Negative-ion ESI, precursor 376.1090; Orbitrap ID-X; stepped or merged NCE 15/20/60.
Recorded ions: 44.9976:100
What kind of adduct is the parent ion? [M+HCOO]-. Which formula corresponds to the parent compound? C15H17N5O2S. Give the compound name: 1-[4-AMINO-3-(PYRIDIN-2-YL)-1,2-THIAZOLE-5-CARBONYL]PIPERIDINE-4-CARBOXAMIDE. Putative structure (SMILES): NC(=O)C1CCN(C(=O)c2snc(-c3ccccn3)c2N)CC1.
